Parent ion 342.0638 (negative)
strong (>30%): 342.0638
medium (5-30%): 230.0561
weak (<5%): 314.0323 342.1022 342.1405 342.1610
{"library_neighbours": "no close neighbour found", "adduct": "[M-H]-", "candidate_formulas": "C18H9N5O3 (+1.6 ppm), C17H14ClN3O3 (-3.8 ppm), C8H16F3NO10 (-4.5 ppm); 45 CHNOPSFCl formulas within 5 ppm", "formula": "C17H14ClN3O3", "fragments": "230.0561 C11H8N3O3-", "smiles": "C(=O)(OCC)c1cnn2ccc(NC(=O)c3ccccc3Cl)cc12", "instrument": "Orbitrap ID-X", "collision_energy": "NCE 20%"}
